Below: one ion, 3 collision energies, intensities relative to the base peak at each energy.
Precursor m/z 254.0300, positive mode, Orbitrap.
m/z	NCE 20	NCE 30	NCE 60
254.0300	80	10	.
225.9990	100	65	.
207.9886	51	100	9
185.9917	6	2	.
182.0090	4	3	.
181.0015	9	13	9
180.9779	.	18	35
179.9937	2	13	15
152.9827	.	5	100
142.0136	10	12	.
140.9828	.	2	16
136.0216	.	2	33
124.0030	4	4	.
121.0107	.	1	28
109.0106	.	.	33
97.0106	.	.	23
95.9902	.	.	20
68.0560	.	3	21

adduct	[M+H]+
fragments	225.9990 C9H8NO2S2+, 207.9886 C9H6NOS2+, 181.0015 C8H7NS2+, 180.9779 C8H5OS2+, 179.9937 C8H6NS2+, 109.0106 C6H5S+, 95.9902 C4H2NS+
formula	C11H11NO2S2
smiles	CCOC(=O)c1c(-c2cccs2)csc1N
